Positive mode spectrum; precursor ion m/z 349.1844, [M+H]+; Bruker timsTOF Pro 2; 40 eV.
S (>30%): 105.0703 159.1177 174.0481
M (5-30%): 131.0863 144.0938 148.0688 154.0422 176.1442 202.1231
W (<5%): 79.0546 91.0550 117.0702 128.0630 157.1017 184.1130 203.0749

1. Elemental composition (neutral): C18H22F2N4O
2. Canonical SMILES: C(C(F)F)n1ccc(NC(=O)N2CCCC2Cc2ccccc2C)n1
